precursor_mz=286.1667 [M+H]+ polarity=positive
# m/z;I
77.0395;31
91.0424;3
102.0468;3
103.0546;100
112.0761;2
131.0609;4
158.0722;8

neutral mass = 285.1590
candidate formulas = C15H19N5O (+1.6 ppm), C10H19F4N5 (+6.2 ppm), C14H23NO5 (+6.3 ppm), C9H21F2N5O3 (-6.4 ppm); 15 CHNOPSFCl formulas within 10 ppm
formula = C15H19N5O
diagnostic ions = 77.0395 = phenyl
groups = lactam, tertiary amine, benzene ring, piperazine
smiles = CC1(C)C(=O)NCCN1Cc1ncn(-c2ccccc2)n1
name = 3,3-dimethyl-4-[(1-phenyl-1H-1,2,4-triazol-3-yl)methyl]piperazin-2-one
instrument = Bruker timsTOF Pro 2
collision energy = 60 eV
ccs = 171.0
